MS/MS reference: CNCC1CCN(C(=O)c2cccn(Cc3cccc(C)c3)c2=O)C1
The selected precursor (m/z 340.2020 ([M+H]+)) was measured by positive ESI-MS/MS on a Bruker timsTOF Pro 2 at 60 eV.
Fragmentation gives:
m/z (Th), Relative intensity, ion
105.070, 999, C8H9+
79.055, 112, C6H7+
77.039, 111, C6H5+
103.055, 95, C8H7+
Ion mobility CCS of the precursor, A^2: 182.0
